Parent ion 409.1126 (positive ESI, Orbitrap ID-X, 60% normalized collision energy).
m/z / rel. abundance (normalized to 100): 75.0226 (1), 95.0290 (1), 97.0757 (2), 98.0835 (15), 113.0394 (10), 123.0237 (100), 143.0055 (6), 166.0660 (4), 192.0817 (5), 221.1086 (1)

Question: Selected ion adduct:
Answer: [M+H]+
Question: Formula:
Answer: C20H19ClF2N2O3
Question: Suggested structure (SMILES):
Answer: O=C(c1ccc(F)cc1)N1CCCN(C(=O)C(O)c2ccc(Cl)cc2F)CC1
